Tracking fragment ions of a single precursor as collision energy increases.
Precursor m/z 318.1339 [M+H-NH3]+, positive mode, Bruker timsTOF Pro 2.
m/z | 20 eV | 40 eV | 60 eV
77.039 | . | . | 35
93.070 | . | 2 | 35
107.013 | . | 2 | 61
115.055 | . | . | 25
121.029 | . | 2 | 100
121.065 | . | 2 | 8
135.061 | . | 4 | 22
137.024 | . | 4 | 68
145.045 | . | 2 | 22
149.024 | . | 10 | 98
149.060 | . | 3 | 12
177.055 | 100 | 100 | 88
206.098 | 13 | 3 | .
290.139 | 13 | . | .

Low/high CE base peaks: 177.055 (C10H9O3+) / 121.029 (C7H5O2+).
FRAGMENTS: 290.139 C16H20NO4+; 177.055 C10H9O3+; 149.060 C9H9O2+; 149.024 C8H5O3+; 137.024 C7H5O3+; 121.029 C7H5O2+; 115.055 C9H7+; 107.013 C6H3O2+
FORMULA: C17H22N2O5
SMILES: COCC1(C(N)=O)CCCN1C(=O)c1ccc2c(c1)OCCCO2
